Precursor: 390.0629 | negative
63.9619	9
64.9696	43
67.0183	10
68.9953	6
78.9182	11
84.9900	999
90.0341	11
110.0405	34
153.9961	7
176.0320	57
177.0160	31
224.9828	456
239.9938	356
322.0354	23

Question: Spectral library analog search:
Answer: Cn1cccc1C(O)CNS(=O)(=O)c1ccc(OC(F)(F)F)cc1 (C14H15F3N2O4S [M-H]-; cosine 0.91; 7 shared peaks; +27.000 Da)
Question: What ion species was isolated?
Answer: [M-H]-
Question: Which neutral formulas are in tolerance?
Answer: C16H16F3NO5S (+0.1 ppm), C12H22ClNO9S (-0.5 ppm), C21H17Cl2F2N (-1.1 ppm), C12H20Cl2FN3O6 (-2.9 ppm); 87 CHNOPSFCl formulas within 5 ppm
Question: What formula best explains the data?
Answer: C16H16F3NO5S
Question: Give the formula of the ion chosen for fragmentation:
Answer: C16H15F3NO5S-
Question: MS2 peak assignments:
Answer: 84.9900 CF3O-; 64.9696 HO2S-
Question: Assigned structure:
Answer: O=S(=O)(NCC(O)(c1ccco1)C1CC1)c1ccc(OC(F)(F)F)cc1
Question: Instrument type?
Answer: Orbitrap ID-X
Question: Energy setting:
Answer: 60% (normalized)
